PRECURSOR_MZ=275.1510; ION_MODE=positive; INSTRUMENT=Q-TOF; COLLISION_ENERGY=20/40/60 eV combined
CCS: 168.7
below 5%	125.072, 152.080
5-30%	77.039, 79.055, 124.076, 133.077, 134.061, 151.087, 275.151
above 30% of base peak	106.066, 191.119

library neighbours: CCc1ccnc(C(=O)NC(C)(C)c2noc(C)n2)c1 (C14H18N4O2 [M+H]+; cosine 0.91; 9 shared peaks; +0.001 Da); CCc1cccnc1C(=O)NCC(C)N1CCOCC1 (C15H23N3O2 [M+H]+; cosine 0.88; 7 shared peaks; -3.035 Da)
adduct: [M+H]+
formula: C14H18N4O2
groups: amide, pyridine
smiles: CCc1ccnc(C(=O)NC(C)(C)c2nc(C)no2)c1
